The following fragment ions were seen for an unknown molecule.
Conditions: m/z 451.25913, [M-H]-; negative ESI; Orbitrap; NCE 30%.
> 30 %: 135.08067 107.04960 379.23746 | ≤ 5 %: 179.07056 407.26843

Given [M-H]-, one obtains M = 451.25913 + 1.0073 = 452.2664 Da.
There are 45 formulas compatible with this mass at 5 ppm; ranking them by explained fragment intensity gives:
C22H37ClN6O2 -0.5 ppm, 100%
C17H34F2N8O4 -1.6 ppm, 100%
C27H36N2O4 -2.4 ppm, 100%
C18H38FN6O4P -2.7 ppm, 100%
C22H39F3N2O2S -4.5 ppm, 100%
Rather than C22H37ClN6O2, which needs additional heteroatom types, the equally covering C27H36N2O4 is selected (-2.4 ppm, RDBE 11).
The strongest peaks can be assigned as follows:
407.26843 C26H35N2O2-, loss of carbon dioxide (CO2)
379.23746 C24H31N2O2-, loss of C3H4O2
179.07056 C10H11O3-, loss of C17H24N2O
135.08067 C9H11O-, loss of C18H24N2O3
107.04960 C7H7O-, loss of C20H28N2O3
Conclusion: Repaglinide, C27H36N2O4, O(CC)c1cc(CC(=O)NC(CC(C)C)c2ccccc2N2CCCCC2)ccc1C(=O)O.
How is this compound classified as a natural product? Terpenoids > Diterpenoids > Abietane diterpenoids
What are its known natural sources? Salvia regla
